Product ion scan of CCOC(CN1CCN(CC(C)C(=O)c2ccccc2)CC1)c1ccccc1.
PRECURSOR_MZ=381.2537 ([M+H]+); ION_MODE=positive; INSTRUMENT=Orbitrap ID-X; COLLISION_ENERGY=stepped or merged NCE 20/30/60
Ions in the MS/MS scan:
(247.181, 100)  (97.076, 65)  (201.139, 38)  (105.070, 15)  (105.033, 15)  (70.065, 13)  (381.254, 10)  (98.084, 10)  (56.049, 8)  (121.065, 5)  (82.065, 4)  (91.054, 3)  (160.112, 3)  (103.054, 3)  (95.049, 3)  (99.092, 3)  (113.107, 2)  (203.155, 2).
